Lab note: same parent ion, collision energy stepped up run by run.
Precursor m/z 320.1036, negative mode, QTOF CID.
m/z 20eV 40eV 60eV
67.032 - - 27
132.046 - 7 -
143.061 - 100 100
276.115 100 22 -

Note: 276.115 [C17H14N3O-] is the top peak at low CE, replaced by 143.061 [C9H7N2-] once the energy is high.
1. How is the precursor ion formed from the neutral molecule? [M-H]-
2. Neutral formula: C18H15N3O3
3. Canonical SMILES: O=C(O)Cc1cccc(NC(=O)c2ccc(-n3ccnc3)cc2)c1
4. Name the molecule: 2-{3-[4-(1H-imidazol-1-yl)benzamido]phenyl}acetic acid
